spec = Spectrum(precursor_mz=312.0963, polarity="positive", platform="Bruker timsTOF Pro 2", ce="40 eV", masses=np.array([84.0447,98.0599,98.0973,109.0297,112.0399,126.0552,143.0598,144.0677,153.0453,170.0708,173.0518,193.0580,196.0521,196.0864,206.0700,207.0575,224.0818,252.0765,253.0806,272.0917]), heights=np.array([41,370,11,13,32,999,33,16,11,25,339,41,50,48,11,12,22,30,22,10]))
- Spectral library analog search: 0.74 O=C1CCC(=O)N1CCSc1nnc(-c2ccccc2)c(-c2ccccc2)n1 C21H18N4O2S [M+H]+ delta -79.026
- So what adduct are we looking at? [M+H]+
- What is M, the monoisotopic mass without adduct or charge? 311.0882
- Which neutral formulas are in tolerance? C17H14FN3S (-0.7 ppm), C14H12F3N3O2 (+2.8 ppm), C13H17ClF3NO2 (-3.1 ppm), C17H11F2N3O (+6.4 ppm); 50 CHNOPSFCl formulas within 10 ppm
- Molecular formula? C14H12F3N3O2
- Annotation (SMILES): N#Cc1ccc(C(F)(F)F)c(NCCN2C(=O)CCC2=O)c1
